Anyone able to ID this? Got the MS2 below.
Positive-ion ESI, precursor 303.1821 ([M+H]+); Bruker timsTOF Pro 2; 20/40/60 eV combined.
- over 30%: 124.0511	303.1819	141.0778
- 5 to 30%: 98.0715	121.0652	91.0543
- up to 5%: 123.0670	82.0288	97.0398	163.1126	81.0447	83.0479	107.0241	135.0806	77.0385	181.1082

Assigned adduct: [M+H]+. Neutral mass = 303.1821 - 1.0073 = 302.1748 Da.
formula_candidates=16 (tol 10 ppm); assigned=C16H22N4O2; error=+1.8 ppm; rdbe=8
Peak-by-peak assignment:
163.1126 C11H15O+, loss of C5H8N4O
141.0778 C5H9N4O+, loss of C11H14O
124.0511 C5H6N3O+, loss of C11H17NO
123.0670 C5H7N4+, loss of C11H16O2
121.0652 C8H9O+, loss of C8H14N4O
98.0715 C4H8N3+, loss of C12H15NO2
91.0543 C7H7+, loss of C9H16N4O2; benzyl/tropylium
82.0288 C4H4NO+, loss of C12H19N3O
81.0447 C4H5N2+, loss of C12H18N2O2
Record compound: 5-amino-N-[1-(3-methoxyphenyl)-2-methylpropan-2-yl]-1-methyl-1H-pyrazole-4-carboxamide [C16H22N4O2] COc1cccc(CC(C)(C)NC(=O)c2cnn(C)c2N)c1
